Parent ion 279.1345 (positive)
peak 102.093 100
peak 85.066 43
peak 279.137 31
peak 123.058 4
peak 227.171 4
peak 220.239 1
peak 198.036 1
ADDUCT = [M+H]+
NEUTRAL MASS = 278.1267
FORMULA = C14H18N2O4
RDBE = 7
NAME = 4-({[(oxan-3-yl)carbamoyl]amino}methyl)benzoic acid
SMILES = O=C(NCc1ccc(C(=O)O)cc1)NC1CCCOC1
INSTRUMENT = Bruker timsTOF Pro 2
COLLISION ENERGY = 20 eV
CCS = 241.2
